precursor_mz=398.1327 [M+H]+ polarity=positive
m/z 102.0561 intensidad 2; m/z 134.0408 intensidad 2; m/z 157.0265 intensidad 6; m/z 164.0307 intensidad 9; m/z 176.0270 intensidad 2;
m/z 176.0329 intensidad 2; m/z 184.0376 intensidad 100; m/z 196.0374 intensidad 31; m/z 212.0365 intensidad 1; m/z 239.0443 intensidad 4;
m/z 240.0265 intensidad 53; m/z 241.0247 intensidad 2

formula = C18H18F3N3O4
fragments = 240.0265 C11H5F3NO2+; 196.0374 C10H5F3N+; 184.0376 C9H5F3N+; 164.0307 C9H4F2N+
smiles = COC(=O)N1CCN(C(=O)c2cc3ccc(C(F)(F)F)cc3[nH]c2=O)CC1C
name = methyl (2S)-2-methyl-4-[2-oxo-7-(trifluoromethyl)-1,2-dihydroquinoline-3-carbonyl]piperazine-1-carboxylate
instrument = Bruker timsTOF Pro 2
collision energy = 60 eV
ccs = 190.9
